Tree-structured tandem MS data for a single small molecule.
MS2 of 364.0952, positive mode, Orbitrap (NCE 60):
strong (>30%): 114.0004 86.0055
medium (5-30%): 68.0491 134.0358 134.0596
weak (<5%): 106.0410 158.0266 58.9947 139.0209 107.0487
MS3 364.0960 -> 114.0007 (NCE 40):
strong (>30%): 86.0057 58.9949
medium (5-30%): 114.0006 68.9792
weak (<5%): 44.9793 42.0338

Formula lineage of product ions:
C16H18N3O5S+ -(C12H14N2O4)-> C4H4NOS+
1. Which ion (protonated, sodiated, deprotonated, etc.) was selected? [M+H]+
2. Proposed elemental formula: C16H17N3O5S
3. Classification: Lactams / Beta lactams
4. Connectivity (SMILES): CC1=C(C(=O)O)N2C(=O)C(NC(=O)C(N)c3ccc(O)cc3)C2SC1
5. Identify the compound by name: cefadroxil
